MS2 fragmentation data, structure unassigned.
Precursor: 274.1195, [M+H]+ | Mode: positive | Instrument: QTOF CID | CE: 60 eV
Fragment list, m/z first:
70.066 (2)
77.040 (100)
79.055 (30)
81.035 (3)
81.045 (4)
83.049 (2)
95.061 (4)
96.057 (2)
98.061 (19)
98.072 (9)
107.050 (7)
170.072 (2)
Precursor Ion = C14H16N3O3+
Formula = C14H15N3O3
Rdbe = 9
Groups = lactam; furan
Smiles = CN1CC(c2noc(C3CC3c3ccco3)n2)CC1=O
Name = 4-{5-[2-(furan-2-yl)cyclopropyl]-1,2,4-oxadiazol-3-yl}-1-methylpyrrolidin-2-one
